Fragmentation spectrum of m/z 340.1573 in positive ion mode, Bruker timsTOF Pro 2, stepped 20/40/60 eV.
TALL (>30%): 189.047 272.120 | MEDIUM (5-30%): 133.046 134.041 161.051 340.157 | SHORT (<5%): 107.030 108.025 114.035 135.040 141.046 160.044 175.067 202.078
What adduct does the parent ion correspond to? [M+H]+
What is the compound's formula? C18H18FN5O
Proposed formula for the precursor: C18H19FN5O+
Please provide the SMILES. O=C(c1ccc(-n2cccn2)c(F)c1)N1CCCC1Cn1cccn1
